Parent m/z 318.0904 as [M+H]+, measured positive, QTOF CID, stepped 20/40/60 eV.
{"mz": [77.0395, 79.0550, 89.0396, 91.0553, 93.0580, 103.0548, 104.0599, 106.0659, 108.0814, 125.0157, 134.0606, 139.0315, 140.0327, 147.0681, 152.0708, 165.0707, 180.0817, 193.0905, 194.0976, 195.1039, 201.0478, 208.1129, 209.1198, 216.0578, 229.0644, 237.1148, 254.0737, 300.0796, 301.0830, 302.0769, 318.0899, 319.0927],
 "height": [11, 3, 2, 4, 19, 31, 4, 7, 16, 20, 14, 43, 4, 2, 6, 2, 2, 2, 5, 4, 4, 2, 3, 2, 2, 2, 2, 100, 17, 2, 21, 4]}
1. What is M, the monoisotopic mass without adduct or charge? 317.0819
2. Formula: C17H16ClNO3
3. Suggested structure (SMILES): C(Cc1cccc(Cl)c1)C(=O)Nc1cc(C(=O)O)ccc1C
4. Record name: 3-[3-(3-chlorophenyl)propanamido]-4-methylbenzoic acid
